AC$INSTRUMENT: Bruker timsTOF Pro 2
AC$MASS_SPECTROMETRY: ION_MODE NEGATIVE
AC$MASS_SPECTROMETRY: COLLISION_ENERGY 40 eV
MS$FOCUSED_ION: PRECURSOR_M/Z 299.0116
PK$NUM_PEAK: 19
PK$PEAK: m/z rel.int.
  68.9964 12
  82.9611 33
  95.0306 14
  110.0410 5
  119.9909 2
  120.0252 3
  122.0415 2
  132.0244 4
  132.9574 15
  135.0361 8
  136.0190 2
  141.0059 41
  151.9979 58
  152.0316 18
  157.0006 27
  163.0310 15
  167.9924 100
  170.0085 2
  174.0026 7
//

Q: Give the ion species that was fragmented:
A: [M-H]-
Q: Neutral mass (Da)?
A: 300.0192
Q: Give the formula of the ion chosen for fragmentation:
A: C9H7F4N2O3S-
Q: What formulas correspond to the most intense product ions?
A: 167.9924 C7H3FNOS-, 157.0006 C6H4FNOS-, 132.9574 CF3O2S-
Q: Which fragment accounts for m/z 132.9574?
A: CF3O2S-
Q: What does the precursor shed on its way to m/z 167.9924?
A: C2H4F3NO2
Q: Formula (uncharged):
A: C9H8F4N2O3S
Q: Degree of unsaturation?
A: 5
Q: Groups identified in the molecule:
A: amide, aniline nitrogen, benzene ring, trifluoromethyl, aryl fluoride
Q: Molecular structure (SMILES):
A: NC(=O)CNc1ccc(F)cc1S(=O)(=O)C(F)(F)F
